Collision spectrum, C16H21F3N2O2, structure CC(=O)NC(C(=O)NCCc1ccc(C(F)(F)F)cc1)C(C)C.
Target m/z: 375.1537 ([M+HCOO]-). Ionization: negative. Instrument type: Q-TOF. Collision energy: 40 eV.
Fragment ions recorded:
above 30% of base peak:
115.088 [C5H11N2O-] 157.098 [C7H13N2O2-] 159.043 [C8H6F3-]
5-30%:
139.088 [C7H11N2O-]
below 5%:
287.138 [C14H18F3N2O-]
CCS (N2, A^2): 184.8
